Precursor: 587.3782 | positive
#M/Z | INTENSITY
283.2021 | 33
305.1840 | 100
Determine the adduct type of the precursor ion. [2M+Na]+
What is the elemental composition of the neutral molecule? C15H26N2O3
Which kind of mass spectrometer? Bruker timsTOF Pro 2
Collision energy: 20 eV
Collision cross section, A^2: 238.7
